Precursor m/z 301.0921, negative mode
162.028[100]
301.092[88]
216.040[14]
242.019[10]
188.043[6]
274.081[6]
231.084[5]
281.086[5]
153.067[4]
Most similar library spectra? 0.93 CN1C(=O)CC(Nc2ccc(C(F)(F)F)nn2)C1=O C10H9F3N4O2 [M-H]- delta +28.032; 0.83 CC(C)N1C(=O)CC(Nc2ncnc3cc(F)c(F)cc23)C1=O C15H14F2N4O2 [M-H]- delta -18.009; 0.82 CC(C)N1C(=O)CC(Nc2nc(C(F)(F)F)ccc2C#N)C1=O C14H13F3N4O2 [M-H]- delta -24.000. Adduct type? [M-H]-. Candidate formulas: C12H13F3N4O2 (+1.0 ppm), C9H20ClFN4O2S (+4.7 ppm), C9H22N2O5S2 (+7.8 ppm), C11H23FO4S2 (-9.3 ppm), C7H20ClN6O3P (-9.7 ppm); 50 CHNOPSFCl formulas within 10 ppm. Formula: C12H13F3N4O2. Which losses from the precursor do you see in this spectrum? FH (hydrogen fluoride) to 281.086, CHN (hydrogen cyanide) to 274.081. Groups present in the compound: imide, trifluoromethyl. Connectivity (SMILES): CC(C)N1C(=O)CC(Nc2ccc(C(F)(F)F)nn2)C1=O. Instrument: Bruker timsTOF Pro 2. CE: 20 eV. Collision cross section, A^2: 164.6.
